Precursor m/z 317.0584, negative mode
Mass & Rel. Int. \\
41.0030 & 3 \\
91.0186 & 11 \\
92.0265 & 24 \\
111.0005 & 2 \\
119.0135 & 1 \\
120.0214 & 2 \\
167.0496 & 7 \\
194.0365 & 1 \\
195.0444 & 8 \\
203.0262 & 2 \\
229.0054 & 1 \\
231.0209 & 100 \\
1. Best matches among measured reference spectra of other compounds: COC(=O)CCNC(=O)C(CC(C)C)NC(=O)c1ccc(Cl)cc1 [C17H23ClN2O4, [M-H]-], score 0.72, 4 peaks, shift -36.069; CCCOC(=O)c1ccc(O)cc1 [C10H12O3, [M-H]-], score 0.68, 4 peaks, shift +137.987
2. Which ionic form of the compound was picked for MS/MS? [M-H]-
3. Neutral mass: 318.0659
4. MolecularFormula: C17H15ClO4
5. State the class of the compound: Benzenoids > Benzene and substituted derivatives > Benzophenones
6. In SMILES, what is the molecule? CC(C)(Oc1ccc(C(=O)c2ccc(Cl)cc2)cc1)C(=O)O
7. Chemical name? Fenofibric acid
8. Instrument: Orbitrap ID-X, MSn scans merged into one pseudo-MS2
9. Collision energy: stepped or merged NCE 15/20/40/60
